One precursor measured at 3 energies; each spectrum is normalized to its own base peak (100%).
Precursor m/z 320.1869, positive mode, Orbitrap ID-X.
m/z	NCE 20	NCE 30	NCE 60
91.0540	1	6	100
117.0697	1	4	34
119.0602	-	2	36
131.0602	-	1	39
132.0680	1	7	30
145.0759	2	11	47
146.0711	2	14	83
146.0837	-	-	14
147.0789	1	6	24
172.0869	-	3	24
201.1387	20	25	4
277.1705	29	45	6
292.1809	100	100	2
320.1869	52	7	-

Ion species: [M+H]+. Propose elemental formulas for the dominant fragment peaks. 117.0697 C9H9+, 91.0540 C7H7+. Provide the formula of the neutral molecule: C19H21N5. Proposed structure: C(c1ccccc1)C1CCN(c2nnnn2-c2ccccc2)CC1.
